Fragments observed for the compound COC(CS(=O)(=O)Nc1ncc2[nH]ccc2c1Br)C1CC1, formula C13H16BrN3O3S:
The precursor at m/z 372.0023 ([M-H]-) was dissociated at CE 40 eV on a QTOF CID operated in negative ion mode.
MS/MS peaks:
Large, >30% at m/z 78.918 [Br-], 131.017 [C5H7O2S-], 208.960.
Medium, 5-30% at m/z 146.036, 163.045 [C6H11O3S-].
Small, <5% at m/z 63.963 [O2S-], 64.971 [HO2S-], 339.980.
Collision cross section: 170.9
